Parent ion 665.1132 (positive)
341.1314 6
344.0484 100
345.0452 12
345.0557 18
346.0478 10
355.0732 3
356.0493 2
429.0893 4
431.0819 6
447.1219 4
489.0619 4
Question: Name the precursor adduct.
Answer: [2M+Na]+
Question: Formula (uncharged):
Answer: C14H15N3O2S2
Question: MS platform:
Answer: Bruker timsTOF Pro 2
Question: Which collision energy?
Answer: 20 eV
Question: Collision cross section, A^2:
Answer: 235.7
